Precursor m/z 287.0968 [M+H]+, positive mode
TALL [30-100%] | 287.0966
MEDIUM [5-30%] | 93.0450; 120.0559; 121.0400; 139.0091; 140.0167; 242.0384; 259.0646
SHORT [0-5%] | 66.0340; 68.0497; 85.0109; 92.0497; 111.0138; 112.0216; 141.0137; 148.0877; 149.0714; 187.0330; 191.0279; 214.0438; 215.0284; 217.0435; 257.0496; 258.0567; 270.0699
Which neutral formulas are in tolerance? C14H14N4OS (+2.4 ppm), C10H19FO6S (+3.1 ppm), C8H16F2N4O3S (-5.6 ppm), C8H17Cl2FN6 (+6.8 ppm); 37 CHNOPSFCl formulas within 10 ppm. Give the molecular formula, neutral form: C14H14N4OS. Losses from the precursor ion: H3N (ammonia) to 270.0699, C2H4 (ethylene) to 259.0646. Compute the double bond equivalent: 10. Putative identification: 2-[2-(1-ethyl-1H-pyrazol-5-yl)ethenyl]-5-methyl-1H,4H-thieno[2,3-d]pyrimidin-4-one. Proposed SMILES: CCn1nccc1C=Cc1nc(=O)c2c(C)csc2[nH]1. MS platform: Bruker timsTOF Pro 2. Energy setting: 20/40/60 eV combined. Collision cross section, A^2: 171.9.
